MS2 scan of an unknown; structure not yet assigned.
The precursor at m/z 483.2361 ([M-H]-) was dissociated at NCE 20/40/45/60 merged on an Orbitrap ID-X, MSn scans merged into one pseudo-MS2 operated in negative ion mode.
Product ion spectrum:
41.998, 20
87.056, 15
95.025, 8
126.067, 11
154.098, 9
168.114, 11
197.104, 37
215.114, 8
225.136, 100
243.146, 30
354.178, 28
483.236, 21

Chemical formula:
C24H32N6O5
State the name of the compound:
Segetalin b
Putative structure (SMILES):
CC1NC(=O)C(Cc2c[nH]c3ccccc23)NC(=O)C(C)NC(=O)C(C(C)C)NC(=O)CNC1=O
Typical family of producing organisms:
Caryophyllaceae
